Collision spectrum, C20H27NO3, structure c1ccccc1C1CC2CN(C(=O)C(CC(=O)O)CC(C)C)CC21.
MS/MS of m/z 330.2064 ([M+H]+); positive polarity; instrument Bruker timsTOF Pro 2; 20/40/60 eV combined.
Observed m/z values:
-----
• m/z=312.197, I=1.000 [C20H26NO2+]
• m/z=91.055, I=0.379 [C7H7+]
• m/z=129.070, I=0.366 [C10H9+]
• m/z=157.102, I=0.209 [C12H13+]
• m/z=115.055, I=0.165 [C9H7+]
• m/z=117.070, I=0.133 [C9H9+]
• m/z=128.061, I=0.104 [C10H8+]
• m/z=330.207, I=0.101 [C20H28NO3+]
• m/z=142.078, I=0.092 [C11H10+]
• m/z=174.128, I=0.073 [C12H16N+]
• m/z=284.201, I=0.045 [C19H26NO+]
• m/z=141.070, I=0.034 [C11H9+]
• m/z=131.085, I=0.033 [C10H11+]
• m/z=79.054, I=0.032 [C6H7+]
• m/z=155.086, I=0.029 [C12H11+]
• m/z=127.054, I=0.028 [C10H7+]
• m/z=77.039, I=0.026 [C6H5+]
• m/z=180.139, I=0.024 [C11H18NO+]
• m/z=96.044, I=0.020 [C5H6NO+]
-----
Collision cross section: 180.6
